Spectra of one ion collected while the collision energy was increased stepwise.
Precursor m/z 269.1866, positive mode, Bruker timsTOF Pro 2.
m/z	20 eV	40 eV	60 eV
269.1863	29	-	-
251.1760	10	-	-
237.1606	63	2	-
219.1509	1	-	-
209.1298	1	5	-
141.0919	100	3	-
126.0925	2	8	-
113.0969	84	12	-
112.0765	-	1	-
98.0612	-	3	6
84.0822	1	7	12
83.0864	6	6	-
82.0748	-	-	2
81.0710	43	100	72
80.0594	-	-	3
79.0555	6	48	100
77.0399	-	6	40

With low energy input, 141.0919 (C8H13O2+) is the prominent product ion; with high energy input, 79.0555 (C6H7+) is.
ADDUCT	[M+H]+
FRAGMENTS	251.1760 C14H23N2O2+; 237.1606 C13H21N2O2+; 141.0919 C8H13O2+; 113.0969 C7H13O+; 84.0822 C5H10N+; 81.0710 C6H9+; 79.0555 C6H7+; 77.0399 C6H5+
FORMULA	C14H24N2O3
SMILES	COCCC1(C(=O)NC2CCCCNC2=O)CCC1
NAME	1-(2-methoxyethyl)-N-(2-oxoazepan-3-yl)cyclobutane-1-carboxamide
